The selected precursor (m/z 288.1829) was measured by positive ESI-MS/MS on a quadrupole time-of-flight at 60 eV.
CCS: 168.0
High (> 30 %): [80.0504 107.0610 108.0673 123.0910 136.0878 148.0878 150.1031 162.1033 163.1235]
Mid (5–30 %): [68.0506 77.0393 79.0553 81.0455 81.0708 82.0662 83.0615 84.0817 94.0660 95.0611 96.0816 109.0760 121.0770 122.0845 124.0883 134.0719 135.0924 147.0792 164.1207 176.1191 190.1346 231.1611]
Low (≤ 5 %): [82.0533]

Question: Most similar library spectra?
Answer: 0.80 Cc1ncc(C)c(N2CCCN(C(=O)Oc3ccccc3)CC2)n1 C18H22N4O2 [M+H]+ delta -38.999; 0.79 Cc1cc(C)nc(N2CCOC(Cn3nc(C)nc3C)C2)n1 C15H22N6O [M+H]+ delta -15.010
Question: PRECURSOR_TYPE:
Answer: [M+H]+
Question: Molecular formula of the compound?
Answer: C15H21N5O
Question: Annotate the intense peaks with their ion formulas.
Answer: 136.0878 C7H10N3+, 108.0673 C6H8N2+, 107.0610 C6H7N2+
Question: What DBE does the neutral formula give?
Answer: 8
Question: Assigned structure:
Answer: C1(Cc2noc(C)n2)CCCN(c2nc(C)ncc2C)C1
